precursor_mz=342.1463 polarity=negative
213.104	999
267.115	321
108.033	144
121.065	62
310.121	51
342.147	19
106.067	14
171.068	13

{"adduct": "[M-H]-", "neutral_mass": "343.1532", "formula": "C18H21N3O4", "fragments": "310.121 C17H16N3O3-, 267.115 C16H15N2O2-, 213.104 C13H13N2O-, 121.065 C8H9O-, 108.033 C5H4N2O-", "groups": "amide; methoxy; carbamate; benzene ring; pyridine", "smiles": "COC(=O)NCCC(=O)Nc1cccnc1Oc1cccc(C)c1C", "instrument": "Bruker timsTOF Pro 2", "collision_energy": "20/40/60 eV combined", "ccs": "184.3"}
